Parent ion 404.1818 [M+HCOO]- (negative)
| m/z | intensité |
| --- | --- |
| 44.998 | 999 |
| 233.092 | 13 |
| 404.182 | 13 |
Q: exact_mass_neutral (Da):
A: 359.1845
Q: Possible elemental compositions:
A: C16H29ClF3NO2 (-0.8 ppm), C19H25N3O4 (-2.5 ppm), C12H31ClN5O3P (-4.8 ppm); 23 CHNOPSFCl formulas within 5 ppm
Q: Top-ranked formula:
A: C19H25N3O4
Q: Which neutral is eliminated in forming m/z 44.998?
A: C19H25N3O4
Q: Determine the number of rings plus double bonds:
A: 9
Q: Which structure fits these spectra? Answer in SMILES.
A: O=C(NCC1CC(=O)N(c2ccc3c(c2)OCO3)C1)NC1CCCCC1
Q: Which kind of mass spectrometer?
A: Orbitrap ID-X
Q: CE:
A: NCE 20%
